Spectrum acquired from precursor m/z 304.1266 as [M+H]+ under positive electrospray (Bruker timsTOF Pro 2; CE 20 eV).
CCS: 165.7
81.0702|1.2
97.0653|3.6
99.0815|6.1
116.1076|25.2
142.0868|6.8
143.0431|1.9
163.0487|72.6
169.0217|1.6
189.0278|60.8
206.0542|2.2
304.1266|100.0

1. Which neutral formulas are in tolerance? C11H13N9O2 (+0.3 ppm), C13H16F3N3O2 (-0.5 ppm), C14H20F2NO2P (-2.1 ppm), C10H23ClFN3O2S (+3.2 ppm), C11H24ClFNO3P (+8.9 ppm); 33 CHNOPSFCl formulas within 10 ppm
2. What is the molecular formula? C13H16F3N3O2
3. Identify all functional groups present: urea, pyridine, trifluoromethyl
4. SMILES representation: CC1(CNC(=O)Nc2ccc(C(F)(F)F)nc2)CCOC1
